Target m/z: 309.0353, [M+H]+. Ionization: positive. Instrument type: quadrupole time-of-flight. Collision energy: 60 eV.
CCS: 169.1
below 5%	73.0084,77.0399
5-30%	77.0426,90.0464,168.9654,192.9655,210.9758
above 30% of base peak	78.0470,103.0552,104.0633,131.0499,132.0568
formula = C12H13BrN4O
smiles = C(C)c1ccc(Br)cc1C(=O)NCc1c[nH]nn1
